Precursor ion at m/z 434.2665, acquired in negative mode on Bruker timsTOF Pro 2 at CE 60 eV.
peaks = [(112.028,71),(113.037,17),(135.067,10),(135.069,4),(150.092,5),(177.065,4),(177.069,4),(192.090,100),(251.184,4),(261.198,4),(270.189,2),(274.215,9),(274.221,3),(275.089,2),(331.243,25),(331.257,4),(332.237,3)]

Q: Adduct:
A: [M+HCOO]-
Q: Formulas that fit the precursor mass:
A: C22H35N3O3 (+1.2 ppm), C12H33F2N9O3 (+2.2 ppm), C20H40NO4P (-3.1 ppm); 22 CHNOPSFCl formulas within 10 ppm
Q: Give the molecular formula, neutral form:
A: C22H35N3O3
Q: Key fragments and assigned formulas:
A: 192.090 C10H12N2O2-, 150.092 C9H12NO-, 135.069 C8H9NO-, 113.037 C4H5N2O2-, 112.028 C4H4N2O2-
Q: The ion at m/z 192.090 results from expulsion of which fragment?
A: C13H24NO3
Q: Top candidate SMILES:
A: CCc1cc(C(=O)N(CC(=O)NC)CC2CCC(C(C)C)CC2)cn(C)c1=O
